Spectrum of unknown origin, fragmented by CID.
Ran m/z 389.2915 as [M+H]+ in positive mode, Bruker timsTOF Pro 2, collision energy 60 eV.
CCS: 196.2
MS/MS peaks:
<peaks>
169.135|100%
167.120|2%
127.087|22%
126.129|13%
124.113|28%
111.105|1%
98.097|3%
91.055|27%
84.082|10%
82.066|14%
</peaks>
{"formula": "C22H36N4O2", "smiles": "CCCN1CCC(CNC(=O)N(C)CC2(O)CCN(Cc3ccccc3)C2)C1", "name": "1-[(1-benzyl-3-hydroxypyrrolidin-3-yl)methyl]-1-methyl-3-[(1-propylpyrrolidin-3-yl)methyl]urea"}
